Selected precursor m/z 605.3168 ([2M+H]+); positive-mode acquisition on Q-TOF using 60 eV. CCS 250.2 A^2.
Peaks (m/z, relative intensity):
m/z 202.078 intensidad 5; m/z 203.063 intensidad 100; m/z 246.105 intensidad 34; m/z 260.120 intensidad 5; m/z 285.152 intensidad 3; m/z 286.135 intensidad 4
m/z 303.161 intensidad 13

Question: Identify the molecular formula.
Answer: C16H19FN4O
Question: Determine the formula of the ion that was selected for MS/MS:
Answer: C32H39F2N8O2+
Question: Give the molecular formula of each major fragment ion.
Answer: 303.161 C16H20FN4O+, 286.135 C16H17FN3O+, 260.120 C14H15FN3O+, 202.078 C11H9FN3+
Question: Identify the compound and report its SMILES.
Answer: Cc1cc(C(=O)N2CCNC(C)C2)nn1-c1ccc(F)cc1
